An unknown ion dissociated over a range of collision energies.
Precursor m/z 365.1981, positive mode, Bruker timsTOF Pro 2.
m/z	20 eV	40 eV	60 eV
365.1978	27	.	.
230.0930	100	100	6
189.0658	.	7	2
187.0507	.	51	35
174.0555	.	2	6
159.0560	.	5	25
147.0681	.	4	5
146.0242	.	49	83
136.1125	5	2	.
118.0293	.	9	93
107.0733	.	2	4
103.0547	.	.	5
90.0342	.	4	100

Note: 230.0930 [C12H12N3O2+] is the top peak at low CE, replaced by 90.0342 [C6H4N+] once the energy is high.
{"adduct": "[M+H]+", "formula": "C21H24N4O2", "name": "N-{2-[ethyl(2-methylphenyl)amino]ethyl}-3-(5-methyl-1,3,4-oxadiazol-2-yl)benzamide", "smiles": "CCN(CCNC(=O)c1cccc(-c2nnc(C)o2)c1)c1ccccc1C"}
